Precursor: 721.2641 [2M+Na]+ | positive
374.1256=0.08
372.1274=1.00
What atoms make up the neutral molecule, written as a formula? C16H20FN5OS. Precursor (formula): C32H40F2N10NaO2S2+. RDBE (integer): 9. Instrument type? Bruker timsTOF Pro 2. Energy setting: 40 eV. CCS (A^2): 252.0.
